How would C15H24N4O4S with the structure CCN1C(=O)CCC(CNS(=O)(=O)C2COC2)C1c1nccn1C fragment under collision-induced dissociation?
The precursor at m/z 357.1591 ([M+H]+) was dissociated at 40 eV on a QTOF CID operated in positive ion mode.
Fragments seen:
above 30% of base peak: 138.0924 [C8H12NO+] 312.1019 [C13H18N3O4S+] 163.0875 [C9H11N2O+] 133.0770 [C8H9N2+] 175.0875 [C10H11N2O+] 282.0915 [C12H16N3O3S+] 220.1453 [C12H18N3O+] 83.0610 [C4H7N2+]
